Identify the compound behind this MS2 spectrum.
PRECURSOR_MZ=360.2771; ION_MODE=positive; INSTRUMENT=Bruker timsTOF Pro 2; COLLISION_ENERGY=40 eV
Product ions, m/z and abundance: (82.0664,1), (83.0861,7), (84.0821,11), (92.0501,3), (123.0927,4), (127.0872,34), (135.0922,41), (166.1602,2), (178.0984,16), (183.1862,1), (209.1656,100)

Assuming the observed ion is [M+H]+, M is 360.2771 - 1.0073 = 359.2698 Da.
Within 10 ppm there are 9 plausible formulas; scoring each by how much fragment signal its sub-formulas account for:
C17H34FN5O2 +0.5 ppm, 73%
C18H38N3O2P -0.9 ppm, 73%
C20H33N5O +3.7 ppm, 100%
C17H37N5OS -5.7 ppm, 73%
C12H32F3N9 -9.6 ppm, 45%
Most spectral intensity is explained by C20H33N5O; it sits at +3.7 ppm with RDBE 7.
The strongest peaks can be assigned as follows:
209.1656 C12H21N2O+, loss of C8H13N3
178.0984 C9H12N3O+, loss of C11H22N2
135.0922 C8H11N2+, loss of C12H23N3O
127.0872 C6H11N2O+, loss of C14H23N3
84.0821 C5H10N+, loss of C15H24N4O; tetrahydropyridinium (piperidine type)
Substructures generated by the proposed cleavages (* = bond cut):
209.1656 *C(=O)NC1CCN(C2CCCCC2)CC1
178.0984 *C(=O)NCc1cccnc1N(C)C
135.0922 *Cc1cccnc1N(C)C
127.0872 *C(=O)NC1CCN(*)CC1
Solution: 1-(1-cyclohexylpiperidin-4-yl)-3-{[2-(dimethylamino)pyridin-3-yl]methyl}urea (C20H33N5O), SMILES CN(C)c1ncccc1CNC(=O)NC1CCN(C2CCCCC2)CC1.
